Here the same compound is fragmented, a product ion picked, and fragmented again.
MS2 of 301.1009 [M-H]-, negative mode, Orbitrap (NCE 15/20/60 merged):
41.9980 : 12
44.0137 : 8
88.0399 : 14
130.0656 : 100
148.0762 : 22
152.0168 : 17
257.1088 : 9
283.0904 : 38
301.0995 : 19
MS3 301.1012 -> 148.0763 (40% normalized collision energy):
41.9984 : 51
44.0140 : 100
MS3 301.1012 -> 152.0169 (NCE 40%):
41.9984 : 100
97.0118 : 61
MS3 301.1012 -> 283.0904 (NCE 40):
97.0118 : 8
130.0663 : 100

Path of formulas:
C16H17N2O2S- -(C7H7NOS)-> C9H10NO-
C16H17N2O2S- -(C9H11NO)-> C7H6NOS-
C16H17N2O2S- -(H2O)-> C16H15N2OS-
FORMULA: C16H18N2O2S
SMILES: Cc1ccc(CNC(=O)NC2c3ccccc3CC2O)s1
